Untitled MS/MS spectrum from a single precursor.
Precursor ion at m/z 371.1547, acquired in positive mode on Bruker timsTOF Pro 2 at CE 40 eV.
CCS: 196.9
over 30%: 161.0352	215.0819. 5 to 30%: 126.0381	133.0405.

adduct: [M+H]+
formula: C19H22N4O2S
smiles: Cc1csc(CCN(C)C(=O)c2ccc3c(c2)[nH]c(=O)n3CC2CC2)n1
